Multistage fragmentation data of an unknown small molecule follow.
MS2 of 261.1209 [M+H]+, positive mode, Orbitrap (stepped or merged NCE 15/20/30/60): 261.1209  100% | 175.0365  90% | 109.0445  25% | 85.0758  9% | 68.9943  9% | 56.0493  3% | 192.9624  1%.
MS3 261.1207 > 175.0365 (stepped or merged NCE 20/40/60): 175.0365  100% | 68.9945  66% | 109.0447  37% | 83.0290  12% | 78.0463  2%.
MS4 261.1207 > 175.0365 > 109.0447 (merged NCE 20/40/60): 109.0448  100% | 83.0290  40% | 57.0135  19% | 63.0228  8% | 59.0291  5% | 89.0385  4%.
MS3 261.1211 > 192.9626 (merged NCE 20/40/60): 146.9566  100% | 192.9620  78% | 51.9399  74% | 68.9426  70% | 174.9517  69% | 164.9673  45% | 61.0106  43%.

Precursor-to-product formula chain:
C12H16F3N2O+ -(C4H10N2)-> C8H6F3O+
1. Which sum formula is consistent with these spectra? C12H15F3N2O
2. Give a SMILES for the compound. FC(F)(F)Oc1ccc(CN2CCNCC2)cc1
